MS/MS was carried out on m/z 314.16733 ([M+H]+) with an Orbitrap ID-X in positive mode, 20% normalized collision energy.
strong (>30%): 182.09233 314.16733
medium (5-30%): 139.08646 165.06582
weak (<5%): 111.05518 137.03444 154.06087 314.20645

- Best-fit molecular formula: C15H21F2N3O2
- Which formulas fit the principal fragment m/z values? 182.09233 C8H12N3O2+, 165.06582 C8H9N2O2+, 139.08646 C7H11N2O+
- Please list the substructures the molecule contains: urea; pyridine
- What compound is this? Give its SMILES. CCOc1cccc(NC(=O)NC2(C)CCC(F)(F)CC2)n1
